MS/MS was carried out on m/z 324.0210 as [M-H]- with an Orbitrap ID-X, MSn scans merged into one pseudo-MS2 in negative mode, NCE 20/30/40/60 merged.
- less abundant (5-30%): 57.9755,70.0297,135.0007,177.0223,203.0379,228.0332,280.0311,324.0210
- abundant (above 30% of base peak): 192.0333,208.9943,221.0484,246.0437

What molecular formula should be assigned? C13H12ClN3O3S. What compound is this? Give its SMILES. CC(=NNC1=NC(=O)C(CC(=O)O)S1)c1ccc(Cl)cc1.
